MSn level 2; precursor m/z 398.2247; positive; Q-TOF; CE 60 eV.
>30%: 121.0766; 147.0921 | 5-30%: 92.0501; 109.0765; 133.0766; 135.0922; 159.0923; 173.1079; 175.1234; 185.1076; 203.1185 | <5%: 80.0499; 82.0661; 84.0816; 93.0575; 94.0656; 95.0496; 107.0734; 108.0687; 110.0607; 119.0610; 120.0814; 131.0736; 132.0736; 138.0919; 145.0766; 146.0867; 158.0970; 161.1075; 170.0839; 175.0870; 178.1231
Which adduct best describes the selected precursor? [M+H]+. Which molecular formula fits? C23H28FN3O2. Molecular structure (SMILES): Cc1ccc(N2CCC(C(=O)N3CCC(Oc4ccc(F)cc4)CC3)CC2)nc1.
